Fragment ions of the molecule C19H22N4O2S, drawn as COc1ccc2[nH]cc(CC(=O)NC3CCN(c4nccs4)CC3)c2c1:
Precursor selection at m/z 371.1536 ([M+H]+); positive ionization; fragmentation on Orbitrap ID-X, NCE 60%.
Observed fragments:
LARGE (over 30%): 160.0752 / 113.0163
MEDIUM (5 to 30%): 145.0518 / 167.0634 / 139.0320
SMALL (up to 5%): 117.0569
